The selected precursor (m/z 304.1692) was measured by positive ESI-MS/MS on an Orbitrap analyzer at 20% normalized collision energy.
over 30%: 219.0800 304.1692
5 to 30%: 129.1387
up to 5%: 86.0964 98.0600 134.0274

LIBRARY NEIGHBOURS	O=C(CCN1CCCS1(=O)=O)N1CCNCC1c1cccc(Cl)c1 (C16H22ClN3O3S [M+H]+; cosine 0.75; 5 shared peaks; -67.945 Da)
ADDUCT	[M+H]+
FORMULA	C13H25N3O3S
PRECURSOR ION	C13H26N3O3S+
SMILES	C1CCS(=O)(=O)N1CCC(=O)N1CCN(C)CC1(C)C
